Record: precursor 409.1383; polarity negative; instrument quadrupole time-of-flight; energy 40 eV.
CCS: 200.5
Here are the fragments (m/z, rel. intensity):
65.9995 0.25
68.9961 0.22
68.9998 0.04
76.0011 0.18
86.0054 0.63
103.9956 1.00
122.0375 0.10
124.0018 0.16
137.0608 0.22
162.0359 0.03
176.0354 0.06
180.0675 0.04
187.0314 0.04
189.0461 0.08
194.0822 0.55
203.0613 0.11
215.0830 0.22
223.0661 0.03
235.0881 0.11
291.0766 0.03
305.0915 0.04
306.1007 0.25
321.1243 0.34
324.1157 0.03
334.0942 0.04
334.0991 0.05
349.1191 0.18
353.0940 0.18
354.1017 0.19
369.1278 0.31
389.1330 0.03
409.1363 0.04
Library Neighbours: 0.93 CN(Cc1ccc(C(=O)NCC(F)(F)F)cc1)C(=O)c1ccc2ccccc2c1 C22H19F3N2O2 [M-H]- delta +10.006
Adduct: [M-H]-
Formula: C20H21F3N2O4
Fragments: 321.1243 C19H17N2O3-, 194.0822 C10H12NO3-, 103.9956 C3F2NO-
Groups: amide, methoxy, benzene ring, trifluoromethyl
Smiles: COc1cc(OC)cc(C(=O)N(C)Cc2ccc(C(=O)NCC(F)(F)F)cc2)c1
